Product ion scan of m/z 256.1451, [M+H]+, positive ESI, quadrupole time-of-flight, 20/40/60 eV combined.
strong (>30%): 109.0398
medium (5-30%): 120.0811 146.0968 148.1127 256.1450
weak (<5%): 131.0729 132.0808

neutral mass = 255.1372
precursor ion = C15H18N3O+
fragments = 148.1127 C10H14N+; 146.0968 C10H12N+; 120.0811 C8H10N+; 109.0398 C5H5N2O+
formula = C15H17N3O
rdbe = 9
smiles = Cc1ccc2c(c1)CCCN2C(=O)c1cc(C)n[nH]1
